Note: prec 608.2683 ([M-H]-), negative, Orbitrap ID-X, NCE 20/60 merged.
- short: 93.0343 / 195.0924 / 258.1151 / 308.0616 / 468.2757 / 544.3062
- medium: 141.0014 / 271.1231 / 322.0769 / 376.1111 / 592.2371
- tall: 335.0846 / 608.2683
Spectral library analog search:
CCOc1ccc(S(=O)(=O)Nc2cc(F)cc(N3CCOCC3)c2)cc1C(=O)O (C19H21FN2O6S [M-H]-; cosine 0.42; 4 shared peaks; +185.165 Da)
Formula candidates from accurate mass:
C23H48NO15P (-1.0 ppm), C35H39N5O3S (-2.9 ppm), C35H36F5N3O (-3.7 ppm), C32H36N9O2P (+4.3 ppm), C26H39F4N5O7 (-4.9 ppm); 236 CHNOPSFCl formulas within 5 ppm
Give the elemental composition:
C35H39N5O3S
What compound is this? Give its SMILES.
c1cccc(S(=O)(=O)Nc2ccc(-c3ccc(CCCc4nn(Cc5ccc(C(C)(C)C)cc5)c(=O)n4CC)cc3)nc2)c1
